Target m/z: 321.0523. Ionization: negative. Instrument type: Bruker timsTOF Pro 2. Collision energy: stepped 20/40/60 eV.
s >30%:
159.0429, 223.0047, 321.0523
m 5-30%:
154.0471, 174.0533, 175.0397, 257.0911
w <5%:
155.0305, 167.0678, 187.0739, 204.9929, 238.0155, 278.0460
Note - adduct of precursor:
[M-H]-
What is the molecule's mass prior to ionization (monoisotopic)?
322.0599
Suggest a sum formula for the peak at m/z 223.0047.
C8H6F3O2S-
Give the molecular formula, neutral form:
C12H13F3N2O3S
rdbe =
6
Predicted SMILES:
Cc1cc(C(F)(F)F)ccc1S(=O)(=O)NC1(C(N)=O)CC1
